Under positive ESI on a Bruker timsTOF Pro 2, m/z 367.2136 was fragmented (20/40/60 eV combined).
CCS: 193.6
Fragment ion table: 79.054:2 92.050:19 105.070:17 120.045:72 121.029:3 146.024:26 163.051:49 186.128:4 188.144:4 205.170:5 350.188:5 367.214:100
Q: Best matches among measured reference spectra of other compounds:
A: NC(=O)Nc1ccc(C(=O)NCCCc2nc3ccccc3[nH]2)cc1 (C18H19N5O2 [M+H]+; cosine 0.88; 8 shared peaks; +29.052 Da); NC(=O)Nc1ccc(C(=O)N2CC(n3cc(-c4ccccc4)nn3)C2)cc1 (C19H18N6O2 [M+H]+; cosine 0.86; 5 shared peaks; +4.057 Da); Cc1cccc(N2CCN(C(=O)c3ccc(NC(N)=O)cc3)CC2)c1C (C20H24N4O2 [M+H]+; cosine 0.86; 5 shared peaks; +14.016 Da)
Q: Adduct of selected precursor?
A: [M+H]+
Q: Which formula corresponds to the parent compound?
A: C21H26N4O2
Q: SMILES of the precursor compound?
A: NC(=O)Nc1ccc(C(=O)NCC2CCN(CCc3ccccc3)C2)cc1
